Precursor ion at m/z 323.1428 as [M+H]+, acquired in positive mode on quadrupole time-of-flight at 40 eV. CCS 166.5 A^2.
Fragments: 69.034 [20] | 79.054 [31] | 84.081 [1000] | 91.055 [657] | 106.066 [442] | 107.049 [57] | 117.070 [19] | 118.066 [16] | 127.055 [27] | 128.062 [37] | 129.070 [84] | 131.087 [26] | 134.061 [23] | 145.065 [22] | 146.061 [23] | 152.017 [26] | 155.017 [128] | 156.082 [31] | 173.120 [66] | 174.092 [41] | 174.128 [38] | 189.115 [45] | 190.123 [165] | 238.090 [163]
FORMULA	C16H22N2O3S
SMILES	O=C(NCc1cccc(S(=O)(=O)N2CCCCC2)c1)C1CC1
